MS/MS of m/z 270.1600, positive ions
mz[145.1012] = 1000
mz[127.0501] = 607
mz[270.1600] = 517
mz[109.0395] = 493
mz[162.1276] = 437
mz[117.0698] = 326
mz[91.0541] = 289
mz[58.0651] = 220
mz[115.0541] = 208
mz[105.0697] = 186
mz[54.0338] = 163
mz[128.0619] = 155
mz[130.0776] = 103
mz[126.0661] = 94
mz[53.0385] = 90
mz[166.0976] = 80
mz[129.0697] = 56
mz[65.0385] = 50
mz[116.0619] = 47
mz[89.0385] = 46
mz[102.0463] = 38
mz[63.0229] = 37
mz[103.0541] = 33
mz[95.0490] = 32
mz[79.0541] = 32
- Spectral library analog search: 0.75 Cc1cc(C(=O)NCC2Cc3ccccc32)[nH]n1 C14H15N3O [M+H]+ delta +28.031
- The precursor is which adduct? [M+H]+
- MolecularFormula: C16H19N3O
- 2D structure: CCC1Cc2ccccc2CN1C(=O)c1cc(C)[nH]n1
- Instrument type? Orbitrap ID-X, MSn scans merged into one pseudo-MS2
- Energy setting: stepped or merged NCE 20/30/40/60
